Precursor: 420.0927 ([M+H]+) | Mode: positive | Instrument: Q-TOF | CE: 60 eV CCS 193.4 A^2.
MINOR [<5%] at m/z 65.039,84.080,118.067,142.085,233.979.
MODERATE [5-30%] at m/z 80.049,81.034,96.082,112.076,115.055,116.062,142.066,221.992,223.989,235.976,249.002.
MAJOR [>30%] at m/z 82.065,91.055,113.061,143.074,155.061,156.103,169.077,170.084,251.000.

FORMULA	C19H22BrN3O3
SMILES	COC(=O)C1CCN(C(=O)Cn2cc(Br)c(-c3ccc(C)cc3)n2)CC1
NAME	methyl 1-{2-[4-bromo-3-(4-methylphenyl)-1H-pyrazol-1-yl]acetyl}piperidine-4-carboxylate
